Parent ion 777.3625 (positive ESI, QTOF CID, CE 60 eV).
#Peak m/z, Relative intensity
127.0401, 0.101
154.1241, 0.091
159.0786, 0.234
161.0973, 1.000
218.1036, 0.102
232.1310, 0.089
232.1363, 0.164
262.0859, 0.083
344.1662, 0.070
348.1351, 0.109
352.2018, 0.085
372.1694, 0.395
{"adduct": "[2M+Na]+", "formula": "C21H23N5O2", "fragments": "218.1036 C10H12N5O+; 161.0973 C11H13O+; 159.0786 C9H12NaO+", "smiles": "COc1cccc(C2CC(N(C)C(=O)Cn3nnc(-c4ccccc4)n3)C2)c1", "name": "N-methyl-2-(5-phenyl-2H-1,2,3,4-tetrazol-2-yl)-N-[(1r,3r)-3-(3-methoxyphenyl)cyclobutyl]acetamide"}
